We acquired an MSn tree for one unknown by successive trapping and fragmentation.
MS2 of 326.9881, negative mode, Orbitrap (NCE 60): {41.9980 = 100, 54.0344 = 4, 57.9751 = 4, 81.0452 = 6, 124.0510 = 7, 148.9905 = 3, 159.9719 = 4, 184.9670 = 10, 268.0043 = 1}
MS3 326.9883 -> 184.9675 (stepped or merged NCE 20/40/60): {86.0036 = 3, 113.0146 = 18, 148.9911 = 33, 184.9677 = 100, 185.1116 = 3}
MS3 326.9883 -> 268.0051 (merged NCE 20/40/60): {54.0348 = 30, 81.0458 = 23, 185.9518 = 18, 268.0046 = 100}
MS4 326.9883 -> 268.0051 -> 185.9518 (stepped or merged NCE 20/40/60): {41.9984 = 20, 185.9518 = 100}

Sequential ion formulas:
C12H9Cl2N4OS- -(CHNS)-> C11H8Cl2N3O-
- Name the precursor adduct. [M-H]-
- Chemical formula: C12H10Cl2N4OS
- Output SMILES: Cn1nccc1C(=O)NC(=S)Nc1cc(Cl)cc(Cl)c1
